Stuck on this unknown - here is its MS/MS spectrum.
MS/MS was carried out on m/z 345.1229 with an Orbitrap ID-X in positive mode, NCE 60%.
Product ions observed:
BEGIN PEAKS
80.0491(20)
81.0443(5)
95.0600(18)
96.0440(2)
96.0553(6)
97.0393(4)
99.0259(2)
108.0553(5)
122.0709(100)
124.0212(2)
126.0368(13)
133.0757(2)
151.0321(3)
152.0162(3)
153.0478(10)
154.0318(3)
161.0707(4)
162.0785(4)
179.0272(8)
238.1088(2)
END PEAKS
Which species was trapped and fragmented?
[M+H]+
Deduce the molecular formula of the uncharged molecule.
C14H16N8OS
SMILES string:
Cc1sc(-n2cnnn2)c(C(=O)NCCNc2ncccn2)c1C
